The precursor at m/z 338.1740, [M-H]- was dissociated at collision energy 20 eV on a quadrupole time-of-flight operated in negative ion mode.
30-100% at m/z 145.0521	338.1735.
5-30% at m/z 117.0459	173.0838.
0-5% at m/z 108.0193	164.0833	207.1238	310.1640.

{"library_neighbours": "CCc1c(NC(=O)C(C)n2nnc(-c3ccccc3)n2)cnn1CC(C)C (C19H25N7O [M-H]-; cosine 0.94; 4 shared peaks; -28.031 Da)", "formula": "C17H21N7O", "smiles": "CC(C(=O)Nc1cnn(C(C)(C)C)c1)n1nnc(-c2ccccc2)n1"}
